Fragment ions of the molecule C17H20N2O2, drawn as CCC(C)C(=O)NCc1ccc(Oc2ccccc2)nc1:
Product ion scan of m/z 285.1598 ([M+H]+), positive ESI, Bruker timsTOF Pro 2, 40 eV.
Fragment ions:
strong (>30%): 184.0766 [C12H10NO+] 199.0879 [C12H11N2O+]
medium (5-30%): 107.0612 [C6H7N2+] 108.0451 [C6H6NO+] 108.0687 [C6H8N2+] 156.0817 [C11H10N+] 201.1029 [C12H13N2O+] 285.1606 [C17H21N2O2+]
Ion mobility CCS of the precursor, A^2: 172.8
